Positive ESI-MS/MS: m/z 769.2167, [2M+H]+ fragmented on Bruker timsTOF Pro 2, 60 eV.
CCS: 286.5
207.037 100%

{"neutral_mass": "384.1034", "formula": "C19H14F2N4O3"}
